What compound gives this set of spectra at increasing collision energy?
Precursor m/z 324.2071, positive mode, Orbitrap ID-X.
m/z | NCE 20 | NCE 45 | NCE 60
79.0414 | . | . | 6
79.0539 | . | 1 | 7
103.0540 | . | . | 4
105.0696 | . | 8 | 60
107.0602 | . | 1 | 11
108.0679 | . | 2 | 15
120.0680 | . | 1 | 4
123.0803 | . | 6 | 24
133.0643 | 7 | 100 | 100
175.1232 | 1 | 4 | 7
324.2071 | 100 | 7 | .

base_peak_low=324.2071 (C20H26N3O+); base_peak_high=133.0643 (C9H9O+)
Question: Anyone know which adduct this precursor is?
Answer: [M+H]+
Question: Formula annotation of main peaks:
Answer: 133.0643 C9H9O+; 108.0679 C6H8N2+; 107.0602 C6H7N2+; 105.0696 C8H9+
Question: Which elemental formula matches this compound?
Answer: C20H25N3O
Question: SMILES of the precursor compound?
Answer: Cc1ccc(C)c(C(=O)NCC2CCN(c3ccncc3)CC2)c1
